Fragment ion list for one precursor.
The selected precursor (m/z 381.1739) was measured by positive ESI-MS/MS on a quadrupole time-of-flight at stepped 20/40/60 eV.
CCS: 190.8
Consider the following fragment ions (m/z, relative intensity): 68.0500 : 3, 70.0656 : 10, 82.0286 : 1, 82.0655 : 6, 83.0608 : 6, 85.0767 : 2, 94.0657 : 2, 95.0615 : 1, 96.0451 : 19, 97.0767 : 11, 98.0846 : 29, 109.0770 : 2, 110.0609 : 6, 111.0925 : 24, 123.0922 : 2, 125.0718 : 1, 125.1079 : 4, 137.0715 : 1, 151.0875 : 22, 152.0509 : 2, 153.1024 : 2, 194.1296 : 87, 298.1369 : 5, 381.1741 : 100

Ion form [M+H]+; neutral M computed as 381.1739 - 1.0073 = 380.1666.
How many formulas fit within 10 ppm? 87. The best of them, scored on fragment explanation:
C13H20N10O4 -0.7 ppm, 100%
C18H22F2N4O3 +1.6 ppm, 98%
C23H25ClN2O +2.8 ppm, 100%
C14H21FN10S +2.9 ppm, 100%
In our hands C18H22F2N4O3 and C13H20N10O4 covered the product ions equally; we went with C18H22F2N4O3 (+1.6 ppm, RDBE 9).
Identify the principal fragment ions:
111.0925 C6H11N2+, loss of C12H12F2N2O3
98.0846 C5H10N2+, loss of C13H13F2N2O3
97.0767 C5H9N2+, loss of C13H14F2N2O3
82.0655 C5H8N+, loss of C13H15F2N3O3
70.0656 C4H8N+, loss of C14H15F2N3O3
Fragment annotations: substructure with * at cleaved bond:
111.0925 *CN1CCN(C*)CC1
Our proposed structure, Cc1cc(CN2CCN(CC(=O)Nc3ccccc3OC(F)F)CC2)on1, matches the formula C18H22F2N4O3.
